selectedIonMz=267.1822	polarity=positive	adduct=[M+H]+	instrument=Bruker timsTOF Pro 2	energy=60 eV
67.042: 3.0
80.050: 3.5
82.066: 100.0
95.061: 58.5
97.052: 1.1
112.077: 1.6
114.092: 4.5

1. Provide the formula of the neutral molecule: C13H22N4O2
2. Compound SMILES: COC1CC(C(=O)N(C)Cc2cnn(C)c2)N(C)C1
